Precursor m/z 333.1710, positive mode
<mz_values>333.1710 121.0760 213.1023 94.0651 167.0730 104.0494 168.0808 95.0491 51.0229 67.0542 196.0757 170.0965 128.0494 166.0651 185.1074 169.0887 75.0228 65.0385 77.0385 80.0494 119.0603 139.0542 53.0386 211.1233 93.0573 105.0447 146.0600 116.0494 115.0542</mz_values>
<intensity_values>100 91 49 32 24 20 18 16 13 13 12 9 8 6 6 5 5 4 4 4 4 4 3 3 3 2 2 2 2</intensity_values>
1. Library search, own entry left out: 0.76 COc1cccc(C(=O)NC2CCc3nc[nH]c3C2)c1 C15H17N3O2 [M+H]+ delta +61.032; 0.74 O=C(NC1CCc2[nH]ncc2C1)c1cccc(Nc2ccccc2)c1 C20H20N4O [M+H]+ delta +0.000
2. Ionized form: [M+H]+
3. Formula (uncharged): C20H20N4O
4. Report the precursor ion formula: C20H21N4O+
5. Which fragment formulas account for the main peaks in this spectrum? 213.1023 C13H13N2O+; 121.0760 C7H9N2+; 94.0651 C6H8N+
6. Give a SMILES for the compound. O=C(NC1CCc2nc[nH]c2C1)c1cc(C2CC2)nc2ccccc12
7. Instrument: Orbitrap ID-X, MSn scans merged into one pseudo-MS2
8. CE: stepped or merged NCE 20/40/45/60
